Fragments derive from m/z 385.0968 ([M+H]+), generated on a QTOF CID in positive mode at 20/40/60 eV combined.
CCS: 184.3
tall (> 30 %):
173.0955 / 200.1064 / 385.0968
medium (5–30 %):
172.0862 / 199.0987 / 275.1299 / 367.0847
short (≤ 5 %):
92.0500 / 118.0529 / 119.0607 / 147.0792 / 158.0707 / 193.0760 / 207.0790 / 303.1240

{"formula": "C18H16N4O4S", "fragments": "367.0847 C18H15N4O3S+; 199.0987 C11H11N4+; 172.0862 C10H10N3+", "smiles": "O=C(O)c1cccc(S(=O)(=O)Nc2cccc(-c3nnc4n3CCC4)c2)c1"}
